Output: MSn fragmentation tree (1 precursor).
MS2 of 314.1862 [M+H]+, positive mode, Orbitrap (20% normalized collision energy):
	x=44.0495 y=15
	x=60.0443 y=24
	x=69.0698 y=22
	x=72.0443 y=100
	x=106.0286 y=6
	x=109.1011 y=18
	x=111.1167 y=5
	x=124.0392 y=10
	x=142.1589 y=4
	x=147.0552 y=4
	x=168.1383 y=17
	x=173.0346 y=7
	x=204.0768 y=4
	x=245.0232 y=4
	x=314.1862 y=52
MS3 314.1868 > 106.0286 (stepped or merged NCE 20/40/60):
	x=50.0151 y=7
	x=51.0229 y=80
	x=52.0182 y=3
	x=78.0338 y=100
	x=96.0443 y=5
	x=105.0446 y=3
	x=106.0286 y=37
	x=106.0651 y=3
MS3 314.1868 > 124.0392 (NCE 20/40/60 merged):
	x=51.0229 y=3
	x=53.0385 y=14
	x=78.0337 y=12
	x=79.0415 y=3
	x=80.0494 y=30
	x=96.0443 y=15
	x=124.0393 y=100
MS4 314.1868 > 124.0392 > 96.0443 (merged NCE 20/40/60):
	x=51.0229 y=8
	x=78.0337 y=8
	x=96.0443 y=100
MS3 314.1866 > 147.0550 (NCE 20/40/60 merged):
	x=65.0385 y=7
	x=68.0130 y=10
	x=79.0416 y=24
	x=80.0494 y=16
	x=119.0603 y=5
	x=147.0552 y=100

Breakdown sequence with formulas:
C18H24N3O2+ -(C12H18N2)-> C6H6NO2+ -(CO)-> C5H6NO+
C18H24N3O2+ -(C10H17NO)-> C8H7N2O+
formula: C18H23N3O2
smiles: CN(CCC1CCCCC1)C(=O)c1cc(-c2cccnc2)on1
